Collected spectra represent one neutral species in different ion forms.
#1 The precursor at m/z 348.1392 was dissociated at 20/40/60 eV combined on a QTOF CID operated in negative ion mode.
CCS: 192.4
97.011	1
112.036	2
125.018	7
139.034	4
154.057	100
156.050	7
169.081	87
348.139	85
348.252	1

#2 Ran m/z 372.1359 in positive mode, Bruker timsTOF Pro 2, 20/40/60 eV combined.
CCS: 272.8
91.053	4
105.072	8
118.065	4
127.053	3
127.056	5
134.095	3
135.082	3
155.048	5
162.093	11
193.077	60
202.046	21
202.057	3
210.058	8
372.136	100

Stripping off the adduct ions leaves 349.1465 from 348.1392 as [M-H]-; 349.1467 from 372.1359 as [M+Na]+.
Question: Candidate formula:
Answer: C17H23N3O3S
Question: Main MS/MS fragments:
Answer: from the [M+Na]+ precursor, 202.046 C9H9NNaO3+, 193.077 C8H14N2NaS+
Question: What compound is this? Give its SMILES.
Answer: CCC(C)c1csc(N(C)C(=O)c2[nH]c(C)c(C(=O)OC)c2C)n1
